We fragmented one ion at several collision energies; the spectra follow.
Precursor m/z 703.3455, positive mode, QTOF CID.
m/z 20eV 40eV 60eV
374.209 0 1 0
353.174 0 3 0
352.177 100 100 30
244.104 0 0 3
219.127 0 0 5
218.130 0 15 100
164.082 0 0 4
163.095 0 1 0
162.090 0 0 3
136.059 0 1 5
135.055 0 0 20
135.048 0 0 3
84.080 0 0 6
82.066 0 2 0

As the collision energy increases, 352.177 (C19H22N5O2+) gives way to 218.130 (C12H16N3O+) as the dominant ion.
{"adduct": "[2M+H]+", "fragments": "352.177 C19H22N5O2+, 218.130 C12H16N3O+, 135.055 C7H7N2O+", "formula": "C19H21N5O2", "smiles": "O=C(c1n[nH]c2c1CCC2)N1CCC(n2c(=O)[nH]c3ccccc32)CC1"}
